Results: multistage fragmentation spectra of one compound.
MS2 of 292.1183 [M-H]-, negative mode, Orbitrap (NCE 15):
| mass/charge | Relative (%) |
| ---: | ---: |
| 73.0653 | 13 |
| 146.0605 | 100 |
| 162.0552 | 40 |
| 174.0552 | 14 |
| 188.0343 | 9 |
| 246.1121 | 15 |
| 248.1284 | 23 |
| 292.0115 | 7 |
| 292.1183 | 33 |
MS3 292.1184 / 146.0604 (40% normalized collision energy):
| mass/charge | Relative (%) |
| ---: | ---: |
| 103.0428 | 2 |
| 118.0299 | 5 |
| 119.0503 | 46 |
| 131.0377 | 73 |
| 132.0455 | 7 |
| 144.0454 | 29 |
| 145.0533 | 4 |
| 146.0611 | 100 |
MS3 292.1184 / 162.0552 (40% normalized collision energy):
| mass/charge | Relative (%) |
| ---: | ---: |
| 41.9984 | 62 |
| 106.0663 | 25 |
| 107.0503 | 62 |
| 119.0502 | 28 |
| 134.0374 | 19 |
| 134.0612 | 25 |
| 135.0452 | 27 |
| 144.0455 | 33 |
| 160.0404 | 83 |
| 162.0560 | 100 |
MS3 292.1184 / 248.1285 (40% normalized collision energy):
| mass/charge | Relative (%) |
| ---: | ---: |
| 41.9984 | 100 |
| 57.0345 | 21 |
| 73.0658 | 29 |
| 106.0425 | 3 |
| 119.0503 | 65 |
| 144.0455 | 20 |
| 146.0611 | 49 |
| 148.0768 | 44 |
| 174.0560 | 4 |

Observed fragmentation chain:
C15H18NO5-, minus C6H10O4 gives C9H8NO-
C15H18NO5-, minus C6H10O3 gives C9H8NO2-
C15H18NO5-, minus CO2 gives C14H18NO3-
Question: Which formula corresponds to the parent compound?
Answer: C15H19NO5
Question: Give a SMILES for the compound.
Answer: CC(C)(C)OC(=O)N1CCc2cc(O)ccc2C1C(=O)O
